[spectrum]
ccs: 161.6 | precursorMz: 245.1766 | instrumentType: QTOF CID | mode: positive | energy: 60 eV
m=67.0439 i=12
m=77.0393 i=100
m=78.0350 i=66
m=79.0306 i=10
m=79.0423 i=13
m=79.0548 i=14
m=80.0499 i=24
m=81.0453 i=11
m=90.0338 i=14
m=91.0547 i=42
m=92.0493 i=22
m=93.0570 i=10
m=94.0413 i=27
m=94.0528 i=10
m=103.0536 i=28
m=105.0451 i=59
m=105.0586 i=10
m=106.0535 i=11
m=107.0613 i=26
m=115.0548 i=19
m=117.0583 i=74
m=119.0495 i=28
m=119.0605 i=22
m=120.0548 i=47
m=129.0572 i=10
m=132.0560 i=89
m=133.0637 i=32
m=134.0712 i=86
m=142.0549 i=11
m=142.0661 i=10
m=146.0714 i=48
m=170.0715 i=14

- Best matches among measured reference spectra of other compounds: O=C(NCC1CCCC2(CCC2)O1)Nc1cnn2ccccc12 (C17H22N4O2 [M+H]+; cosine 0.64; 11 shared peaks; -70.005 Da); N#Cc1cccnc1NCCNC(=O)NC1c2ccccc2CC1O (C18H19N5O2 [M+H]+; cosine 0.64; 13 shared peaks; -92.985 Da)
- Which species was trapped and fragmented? [M+H]+
- Which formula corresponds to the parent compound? C14H20N4
- MS2 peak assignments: 146.0714 C8H8N3+; 134.0712 C7H8N3+; 133.0637 C7H7N3+; 132.0560 C7H6N3+; 120.0548 C6H6N3+
- Proposed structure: C=C(C)CNCc1cnc2c(cnn2C(C)C)c1
